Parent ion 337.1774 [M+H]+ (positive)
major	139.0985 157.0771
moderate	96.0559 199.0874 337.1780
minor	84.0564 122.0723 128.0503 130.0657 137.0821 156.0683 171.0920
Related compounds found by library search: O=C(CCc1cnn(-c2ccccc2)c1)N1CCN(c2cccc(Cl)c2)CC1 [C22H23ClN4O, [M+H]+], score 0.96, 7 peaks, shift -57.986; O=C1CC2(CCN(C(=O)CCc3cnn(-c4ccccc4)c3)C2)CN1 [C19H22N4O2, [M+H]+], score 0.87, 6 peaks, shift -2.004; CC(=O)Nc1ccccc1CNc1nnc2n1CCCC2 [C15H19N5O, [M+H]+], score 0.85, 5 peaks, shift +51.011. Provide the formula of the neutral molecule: C18H20N6O. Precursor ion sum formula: C18H21N6O+. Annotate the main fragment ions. 157.0771 C10H9N2+, 139.0985 C6H11N4+, 96.0559 C4H6N3+. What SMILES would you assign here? Cc1nnc2n1CCN(C(=O)CCc1cnn(-c3ccccc3)c1)C2. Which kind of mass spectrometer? Bruker timsTOF Pro 2. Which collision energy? 40 eV. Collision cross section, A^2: 168.8.
